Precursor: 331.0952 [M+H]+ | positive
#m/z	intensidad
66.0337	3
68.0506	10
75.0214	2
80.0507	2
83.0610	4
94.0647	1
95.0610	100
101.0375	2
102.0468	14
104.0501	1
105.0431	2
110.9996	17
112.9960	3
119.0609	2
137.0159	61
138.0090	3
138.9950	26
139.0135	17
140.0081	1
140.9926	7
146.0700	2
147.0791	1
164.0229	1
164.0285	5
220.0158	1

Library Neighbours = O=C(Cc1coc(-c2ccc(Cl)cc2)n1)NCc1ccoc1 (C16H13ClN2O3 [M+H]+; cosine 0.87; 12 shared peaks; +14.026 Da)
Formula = C16H15ClN4O2
Smiles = Cc1n[nH]cc1CNC(=O)Cc1coc(-c2ccc(Cl)cc2)n1
Instrument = Bruker timsTOF Pro 2
Collision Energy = 60 eV
Ccs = 184.4
